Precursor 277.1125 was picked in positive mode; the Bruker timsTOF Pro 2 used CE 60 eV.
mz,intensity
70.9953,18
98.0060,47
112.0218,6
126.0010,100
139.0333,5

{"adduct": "[M+H]+", "formula": "C13H16N4OS", "smiles": "Cc1ncsc1C(=O)N1CCCC1Cn1cccn1"}
